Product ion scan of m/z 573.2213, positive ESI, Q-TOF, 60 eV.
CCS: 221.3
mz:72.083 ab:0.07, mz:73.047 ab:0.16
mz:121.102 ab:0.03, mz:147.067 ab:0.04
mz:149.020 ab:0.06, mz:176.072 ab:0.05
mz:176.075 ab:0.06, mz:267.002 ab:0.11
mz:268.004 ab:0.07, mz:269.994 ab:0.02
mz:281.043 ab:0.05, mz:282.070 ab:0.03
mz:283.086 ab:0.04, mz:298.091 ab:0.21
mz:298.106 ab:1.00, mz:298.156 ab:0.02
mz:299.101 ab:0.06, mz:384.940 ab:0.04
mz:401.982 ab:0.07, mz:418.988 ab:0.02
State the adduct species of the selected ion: [2M+Na]+
Neutral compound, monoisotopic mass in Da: 275.1158
Candidate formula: C15H17NO4
Connectivity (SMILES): COc1cccc(C(=O)N(C)Cc2ccco2)c1OC
